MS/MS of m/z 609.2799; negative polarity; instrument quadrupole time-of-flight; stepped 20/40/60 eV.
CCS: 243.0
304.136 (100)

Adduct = [2M-H]-
Formula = C14H21F2NO4
Precursor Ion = C28H41F4N2O8-
